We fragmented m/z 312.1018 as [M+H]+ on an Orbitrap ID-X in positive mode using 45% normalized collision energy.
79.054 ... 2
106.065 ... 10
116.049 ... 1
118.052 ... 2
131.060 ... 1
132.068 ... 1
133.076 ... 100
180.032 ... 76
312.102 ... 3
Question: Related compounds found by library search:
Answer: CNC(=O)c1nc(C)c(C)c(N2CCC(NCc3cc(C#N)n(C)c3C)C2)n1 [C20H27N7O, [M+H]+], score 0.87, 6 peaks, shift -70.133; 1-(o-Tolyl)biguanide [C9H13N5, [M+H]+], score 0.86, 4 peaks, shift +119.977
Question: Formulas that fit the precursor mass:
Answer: C21H13NO2 (-0.3 ppm), C13H15ClFN5O (-1.3 ppm), C7H16F3N3O7 (+1.6 ppm), C16H14ClN5 (+2.4 ppm), C11H19F2N3OS2 (+2.5 ppm); 26 CHNOPSFCl formulas within 5 ppm
Question: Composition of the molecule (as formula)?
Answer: C16H14ClN5
Question: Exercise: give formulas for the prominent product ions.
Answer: 180.032 C8H7ClN3+; 133.076 C8H9N2+; 106.065 C7H8N+
Question: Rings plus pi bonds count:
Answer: 12
Question: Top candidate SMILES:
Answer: Clc1ccc2ncnc(N3C4CCC3c3cn[nH]c3C4)c2c1
